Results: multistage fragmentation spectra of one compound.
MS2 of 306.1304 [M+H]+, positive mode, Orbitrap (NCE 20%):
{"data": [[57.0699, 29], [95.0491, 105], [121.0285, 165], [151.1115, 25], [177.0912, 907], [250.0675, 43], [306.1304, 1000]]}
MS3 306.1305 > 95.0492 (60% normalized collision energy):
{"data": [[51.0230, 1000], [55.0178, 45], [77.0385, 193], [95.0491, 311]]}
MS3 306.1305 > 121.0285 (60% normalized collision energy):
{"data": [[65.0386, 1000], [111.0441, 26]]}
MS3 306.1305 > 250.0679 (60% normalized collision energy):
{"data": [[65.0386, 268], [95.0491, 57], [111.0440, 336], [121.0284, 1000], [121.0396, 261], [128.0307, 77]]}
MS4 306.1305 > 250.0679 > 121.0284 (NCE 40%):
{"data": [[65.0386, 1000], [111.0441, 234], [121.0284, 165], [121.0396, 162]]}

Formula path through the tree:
C17H18F2NO2+ -(C11H11F2NO)-> C6H7O+
C17H18F2NO2+ -(C10H13F2N)-> C7H5O2+
C17H18F2NO2+ -(C4H8)-> C13H10F2NO2+ -(C6H5F2N)-> C7H5O2+
Question: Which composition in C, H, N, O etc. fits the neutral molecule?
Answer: C17H17F2NO2
Question: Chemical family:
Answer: Benzenoids > Benzene and substituted derivatives > Anilides
Question: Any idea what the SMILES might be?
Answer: CCCCOc1ccc(C(=O)Nc2ccc(F)cc2F)cc1
